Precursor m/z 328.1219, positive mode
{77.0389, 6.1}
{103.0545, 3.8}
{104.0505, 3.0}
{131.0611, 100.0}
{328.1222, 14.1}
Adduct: [M+H]+
Neutral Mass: 327.1138
Formula: C18H18ClN3O
Smiles: Clc1cccc(C2CN(Cc3ccc4cn[nH]c4c3)CCO2)c1
Instrument: Bruker timsTOF Pro 2
Collision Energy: stepped 20/40/60 eV
Ccs: 184.3
